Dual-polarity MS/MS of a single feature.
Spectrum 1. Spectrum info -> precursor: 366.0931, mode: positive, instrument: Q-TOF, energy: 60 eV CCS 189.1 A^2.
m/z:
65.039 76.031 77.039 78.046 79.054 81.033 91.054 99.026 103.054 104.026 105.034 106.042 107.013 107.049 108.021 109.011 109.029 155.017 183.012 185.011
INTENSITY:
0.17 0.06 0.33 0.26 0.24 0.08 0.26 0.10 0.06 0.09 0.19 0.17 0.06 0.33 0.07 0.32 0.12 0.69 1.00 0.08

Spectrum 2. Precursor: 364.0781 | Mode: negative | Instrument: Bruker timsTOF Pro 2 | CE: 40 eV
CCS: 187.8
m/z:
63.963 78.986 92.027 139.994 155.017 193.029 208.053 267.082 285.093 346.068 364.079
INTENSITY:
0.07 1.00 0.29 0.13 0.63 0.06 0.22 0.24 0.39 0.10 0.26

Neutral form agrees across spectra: 365.0858 from 366.0931 as [M+H]+; 365.0854 from 364.0781 as [M-H]-.
Based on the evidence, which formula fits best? C18H20ClNO3S. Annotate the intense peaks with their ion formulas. from the [M+H]+ precursor, 183.012 C8H7O3S+; 155.017 C7H7O2S+; 109.011 C6H5S+; 107.049 C7H7O+; 77.039 C6H5+. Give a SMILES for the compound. CCc1ccc(Cl)c(CC)c1NC(=O)c1cccc(S(C)(=O)=O)c1.
